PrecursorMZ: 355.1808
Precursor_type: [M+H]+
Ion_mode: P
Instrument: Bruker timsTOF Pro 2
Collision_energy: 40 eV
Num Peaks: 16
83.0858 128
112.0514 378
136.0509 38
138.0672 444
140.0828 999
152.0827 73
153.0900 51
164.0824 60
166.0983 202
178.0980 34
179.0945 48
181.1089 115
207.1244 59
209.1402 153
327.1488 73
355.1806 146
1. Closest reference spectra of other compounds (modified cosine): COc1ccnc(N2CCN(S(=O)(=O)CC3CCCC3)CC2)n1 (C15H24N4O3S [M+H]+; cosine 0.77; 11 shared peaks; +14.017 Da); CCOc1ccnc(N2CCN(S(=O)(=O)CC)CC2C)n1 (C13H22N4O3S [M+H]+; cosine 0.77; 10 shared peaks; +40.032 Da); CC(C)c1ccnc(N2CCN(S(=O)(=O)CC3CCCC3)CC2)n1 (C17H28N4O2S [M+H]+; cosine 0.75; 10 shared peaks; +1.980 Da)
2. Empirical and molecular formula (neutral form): C16H26N4O3S
3. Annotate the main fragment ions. 209.1402 C10H17N4O+; 166.0983 C8H12N3O+; 140.0828 C6H10N3O+; 138.0672 C6H8N3O+; 83.0858 C6H11+
4. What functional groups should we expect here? sulfonamide, piperazine, pyrimidine
5. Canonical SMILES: CCOc1ccnc(N2CCN(S(=O)(=O)CC3CCCC3)CC2)n1
6. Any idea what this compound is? 2-(4-cyclopentylmethanesulfonylpiperazin-1-yl)-4-ethoxypyrimidine
